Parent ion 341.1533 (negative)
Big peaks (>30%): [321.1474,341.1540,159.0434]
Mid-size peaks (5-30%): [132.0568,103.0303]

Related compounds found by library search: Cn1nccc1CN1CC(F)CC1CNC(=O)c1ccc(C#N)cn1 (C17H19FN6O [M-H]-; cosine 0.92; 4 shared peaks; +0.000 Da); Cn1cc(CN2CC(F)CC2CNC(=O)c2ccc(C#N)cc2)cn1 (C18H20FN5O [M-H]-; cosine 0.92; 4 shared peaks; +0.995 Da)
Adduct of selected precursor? [M-H]-
Based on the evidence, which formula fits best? C17H19FN6O
Give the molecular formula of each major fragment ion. 321.1474 C17H17N6O-; 132.0568 C7H6N3-; 103.0303 C6H3N2-
Detected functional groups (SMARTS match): amide; tertiary amine; nitrile; pyridine; pyrrolidine; imidazole
Q: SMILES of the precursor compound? c1cc(C#N)cnc1C(=O)NCC1CC(F)CN1Cc1nccn1C
MS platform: Bruker timsTOF Pro 2
Collision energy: 20 eV
CCS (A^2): 182.1
